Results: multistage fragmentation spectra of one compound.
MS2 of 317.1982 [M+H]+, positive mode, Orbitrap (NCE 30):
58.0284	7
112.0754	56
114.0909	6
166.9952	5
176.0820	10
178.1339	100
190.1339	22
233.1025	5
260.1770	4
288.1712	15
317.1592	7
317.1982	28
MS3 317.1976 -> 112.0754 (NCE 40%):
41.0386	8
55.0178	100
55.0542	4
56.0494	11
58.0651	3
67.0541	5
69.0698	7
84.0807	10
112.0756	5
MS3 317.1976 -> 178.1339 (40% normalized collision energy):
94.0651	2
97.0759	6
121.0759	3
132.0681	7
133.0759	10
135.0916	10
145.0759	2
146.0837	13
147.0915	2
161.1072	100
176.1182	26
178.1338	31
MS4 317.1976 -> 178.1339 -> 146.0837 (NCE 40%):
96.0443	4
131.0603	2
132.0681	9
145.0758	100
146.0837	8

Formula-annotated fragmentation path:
C17H25N4O2+ -(C11H15N3O)-> C6H10NO+
C17H25N4O2+ -(C7H9NO2)-> C10H16N3+ -(CH6N)-> C9H10N2+
1. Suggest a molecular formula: C17H24N4O2
2. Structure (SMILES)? Cc1ccnc(C2CCN(C(=O)C3(C)CCC(=O)NC3)CC2)n1
